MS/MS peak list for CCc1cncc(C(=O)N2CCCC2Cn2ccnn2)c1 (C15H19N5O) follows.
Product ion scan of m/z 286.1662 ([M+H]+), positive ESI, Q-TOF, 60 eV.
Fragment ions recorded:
77.0394 52 [C6H5+], 78.0348 19 [C5H4N+], 79.0550 27, 80.0502 4 [C5H6N+], 91.0551 2 [C7H7+], 93.0705 2, 106.0659 100 [C7H8N+], 120.0821 3, 121.0898 5, 132.0694 4 [C8H8N2+], 134.0605 13 [C8H8NO+]
Collision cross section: 168.4
